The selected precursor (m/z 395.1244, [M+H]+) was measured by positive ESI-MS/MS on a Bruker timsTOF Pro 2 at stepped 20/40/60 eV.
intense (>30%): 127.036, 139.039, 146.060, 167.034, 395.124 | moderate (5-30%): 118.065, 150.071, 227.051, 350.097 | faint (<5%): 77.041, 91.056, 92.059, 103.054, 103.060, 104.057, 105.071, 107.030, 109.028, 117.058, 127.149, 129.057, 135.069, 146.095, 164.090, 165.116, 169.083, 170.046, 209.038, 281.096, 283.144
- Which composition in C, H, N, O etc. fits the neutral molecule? C19H20F2N2O3S
- Write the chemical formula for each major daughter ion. 281.096 C13H17N2O3S+, 150.071 C9H9FN+, 146.060 C9H8NO+, 127.036 C7H5F2+, 118.065 C8H8N+
- Sum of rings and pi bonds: 10
- Putative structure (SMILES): CC(C)C(NS(=O)(=O)c1ccc2c(c1)C(=O)NCC2)c1ccc(F)cc1F
- Identity: N-[1-(2,4-difluorophenyl)-2-methylpropyl]-1-oxo-1,2,3,4-tetrahydroisoquinoline-7-sulfonamide
